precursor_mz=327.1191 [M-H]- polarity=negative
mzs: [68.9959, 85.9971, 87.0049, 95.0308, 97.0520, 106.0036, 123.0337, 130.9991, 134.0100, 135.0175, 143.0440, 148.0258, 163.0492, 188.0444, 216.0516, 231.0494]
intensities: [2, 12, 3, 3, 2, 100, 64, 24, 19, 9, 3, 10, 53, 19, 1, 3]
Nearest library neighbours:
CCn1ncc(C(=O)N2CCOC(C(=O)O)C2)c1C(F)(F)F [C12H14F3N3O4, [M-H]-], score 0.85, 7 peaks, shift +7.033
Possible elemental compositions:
C13H15F3N6O (+1.3 ppm), C14H23ClF2O4 (+3.3 ppm), C11H20F3N4O2P (-3.7 ppm), C10H16N8O5 (+6.1 ppm); 59 CHNOPSFCl formulas within 10 ppm
Proposed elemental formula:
C13H15F3N6O
Main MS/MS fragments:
163.0492 C6H6F3N2-, 130.9991 C5F3N-, 106.0036 C4N3O-
Proposed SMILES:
CCn1cc(C(=O)Nc2nnc(C)n2C2CC2)c(C(F)(F)F)n1
Identify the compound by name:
N-(4-cyclopropyl-5-methyl-4H-1,2,4-triazol-3-yl)-1-ethyl-3-(trifluoromethyl)-1H-pyrazole-4-carboxamide
Instrument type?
Bruker timsTOF Pro 2
CE:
60 eV
Collision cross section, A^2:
176.3
